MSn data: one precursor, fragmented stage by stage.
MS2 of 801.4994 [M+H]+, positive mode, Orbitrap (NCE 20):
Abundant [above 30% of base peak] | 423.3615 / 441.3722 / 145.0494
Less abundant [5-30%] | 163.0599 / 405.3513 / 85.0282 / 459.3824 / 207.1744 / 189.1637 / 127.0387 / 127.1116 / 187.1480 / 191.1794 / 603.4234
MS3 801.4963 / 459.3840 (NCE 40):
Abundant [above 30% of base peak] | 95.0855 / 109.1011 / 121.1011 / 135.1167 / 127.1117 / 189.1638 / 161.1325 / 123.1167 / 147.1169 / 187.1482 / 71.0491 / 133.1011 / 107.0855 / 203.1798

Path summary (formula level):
C42H73O14+, minus C12H22O11 gives C30H51O3+
So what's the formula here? C42H72O14
Identify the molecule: Mogroside IIA1
Canonical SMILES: CC(CCC(OC1OC(COC2OC(CO)C(O)C(O)C2O)C(O)C(O)C1O)C(C)(C)O)C1CCC2(C)C3CC=C4C(CCC(O)C4(C)C)C3(C)C(O)CC12C
